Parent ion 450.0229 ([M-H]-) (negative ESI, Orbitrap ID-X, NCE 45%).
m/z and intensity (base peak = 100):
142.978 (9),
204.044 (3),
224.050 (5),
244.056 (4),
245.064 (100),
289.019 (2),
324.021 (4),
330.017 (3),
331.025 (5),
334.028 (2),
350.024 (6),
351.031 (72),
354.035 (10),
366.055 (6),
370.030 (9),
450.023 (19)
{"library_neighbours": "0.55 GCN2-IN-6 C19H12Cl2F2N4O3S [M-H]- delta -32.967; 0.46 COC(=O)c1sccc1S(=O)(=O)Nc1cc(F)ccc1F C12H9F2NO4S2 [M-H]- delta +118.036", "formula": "C18H12ClF2N5O3S", "name": "GCN2iB", "smiles": "n1cc(Cl)cc(S(=O)(=O)Nc2ccc(F)c(C#Cc3cnc(N)nc3)c2F)c1OC"}
